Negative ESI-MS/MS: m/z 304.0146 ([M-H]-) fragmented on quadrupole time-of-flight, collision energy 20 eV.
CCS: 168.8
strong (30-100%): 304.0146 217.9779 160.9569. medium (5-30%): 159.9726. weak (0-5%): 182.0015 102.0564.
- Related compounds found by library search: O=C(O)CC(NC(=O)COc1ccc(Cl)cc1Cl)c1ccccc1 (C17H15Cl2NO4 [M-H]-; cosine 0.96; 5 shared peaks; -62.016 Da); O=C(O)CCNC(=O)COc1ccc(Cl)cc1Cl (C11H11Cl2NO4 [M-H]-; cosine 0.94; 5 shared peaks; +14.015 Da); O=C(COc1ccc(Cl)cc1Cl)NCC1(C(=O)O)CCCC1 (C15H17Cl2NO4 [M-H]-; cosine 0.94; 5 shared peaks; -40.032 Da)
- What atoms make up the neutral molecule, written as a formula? C12H13Cl2NO4
- Parent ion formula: C12H12Cl2NO4-
- For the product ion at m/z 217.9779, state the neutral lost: C4H6O2
- Which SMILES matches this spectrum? Clc1cc(Cl)ccc1OCC(=O)NC(C)CC(=O)O
- Identity: 3-[2-(2,4-dichlorophenoxy)acetamido]butanoic acid
